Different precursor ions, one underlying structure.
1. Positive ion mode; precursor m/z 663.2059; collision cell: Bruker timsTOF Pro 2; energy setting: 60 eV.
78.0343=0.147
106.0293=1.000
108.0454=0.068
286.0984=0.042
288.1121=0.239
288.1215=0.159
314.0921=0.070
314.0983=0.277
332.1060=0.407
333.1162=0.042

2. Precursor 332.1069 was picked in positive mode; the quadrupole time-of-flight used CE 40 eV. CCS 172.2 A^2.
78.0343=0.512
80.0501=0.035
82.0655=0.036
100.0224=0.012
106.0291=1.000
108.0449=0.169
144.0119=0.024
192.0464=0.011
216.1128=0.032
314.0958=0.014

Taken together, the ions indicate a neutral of 331.0993 from 663.2059 as [2M+H]+; 331.0996 from 332.1069 as [M+H]+.
1. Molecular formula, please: C16H17N3O3S
2. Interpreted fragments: from the [M+H]+ precursor, 108.0449 C6H6NO+; 106.0291 C6H4NO+; 82.0655 C5H8N+; 80.0501 C5H6N+; 78.0343 C5H4N+
3. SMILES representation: C1CC(c2nc(C)c(C(=O)O)s2)CCN1C(=O)c1cccnc1
